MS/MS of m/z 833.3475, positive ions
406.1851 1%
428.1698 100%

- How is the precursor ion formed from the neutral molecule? [2M+Na]+
- Chemical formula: C22H23N5O3
- MS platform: Bruker timsTOF Pro 2
- Which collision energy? 40 eV
- CCS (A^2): 278.6
